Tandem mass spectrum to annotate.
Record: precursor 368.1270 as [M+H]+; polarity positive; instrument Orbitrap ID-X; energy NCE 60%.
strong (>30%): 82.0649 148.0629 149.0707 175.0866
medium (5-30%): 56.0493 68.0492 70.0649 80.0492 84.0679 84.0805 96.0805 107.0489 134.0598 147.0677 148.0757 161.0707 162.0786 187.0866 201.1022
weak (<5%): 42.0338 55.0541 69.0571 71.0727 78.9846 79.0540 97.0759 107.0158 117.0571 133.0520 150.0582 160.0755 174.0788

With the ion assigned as [M+H]+, the free molecule has mass 368.1270 - 1.0073 = 367.1197.
Formula: C16H21N3O5S, -1.3 ppm, RDBE 8 (one of 50 candidates at 5 ppm).
Major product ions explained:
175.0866 C10H11N2O+, loss of C6H11NO4S
162.0786 C9H10N2O+, loss of C7H12NO4S
161.0707 C9H9N2O+, loss of C7H13NO4S
149.0707 C8H9N2O+, loss of C8H13NO4S
148.0629 C8H8N2O+, loss of C8H14NO4S
134.0598 C8H8NO+, loss of C8H14N2O4S
82.0649 C5H8N+, loss of C11H14N2O5S
80.0492 C5H6N+, loss of C11H16N2O5S
70.0649 C4H8N+, loss of C12H14N2O5S
Assigned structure Cc1ccc2oc(N3CCN(CCS(=O)(=O)CC(=O)O)CC3)nc2c1; molecular formula C16H21N3O5S.
